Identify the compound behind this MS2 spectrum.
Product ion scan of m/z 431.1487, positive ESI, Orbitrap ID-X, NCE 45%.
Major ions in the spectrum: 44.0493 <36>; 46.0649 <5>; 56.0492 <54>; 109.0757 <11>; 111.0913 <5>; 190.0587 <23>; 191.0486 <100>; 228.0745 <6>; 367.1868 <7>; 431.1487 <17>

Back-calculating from [M+H]+, 431.1487 - 1.0073 yields a neutral mass of 430.1414 Da.
formula_candidates=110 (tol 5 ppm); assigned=C17H21F3N6O2S; error=+3.6 ppm; rdbe=9
Key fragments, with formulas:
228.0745 C10H9F3N3+, loss of C7H13N3O2S
190.0587 C7H7F3N3+, loss of C10H15N3O2S
109.0757 C6H9N2+, loss of C11H13F3N4O2S
44.0493 C2H6N+, loss of C15H16F3N5O2S
Rough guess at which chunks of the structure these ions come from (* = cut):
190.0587 *CN(C*)c1nccc(C(F)(F)F)n1
109.0757 *c1cn(CC)c(C)n1
Solution: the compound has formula C17H21F3N6O2S and SMILES C12CN(c3nccc(C(F)(F)F)n3)CC1CN(S(=O)(=O)c1cn(CC)c(C)n1)C2.
